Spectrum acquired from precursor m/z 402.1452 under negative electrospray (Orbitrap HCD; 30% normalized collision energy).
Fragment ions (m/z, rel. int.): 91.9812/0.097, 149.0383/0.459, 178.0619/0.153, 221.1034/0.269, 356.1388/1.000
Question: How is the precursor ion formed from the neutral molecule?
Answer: [M+HCOO]-
Question: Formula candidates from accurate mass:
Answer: C14H23N5O4S (-0.2 ppm), C14H29ClNO5P (-0.5 ppm), C11H24FN5O5S (-3.4 ppm); 36 CHNOPSFCl formulas within 5 ppm
Question: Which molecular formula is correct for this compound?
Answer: C14H23N5O4S
Question: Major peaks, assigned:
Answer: 356.1388 C14H22N5O4S-, 178.0619 C8H8N3O2-, 149.0383 C4H9N2O2S-, 91.9812 CH2NO2S-
Question: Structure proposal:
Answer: Cn1c(N2CCC(NS(=O)(=O)N3CCCC3)C2)cc(=O)n(C)c1=O
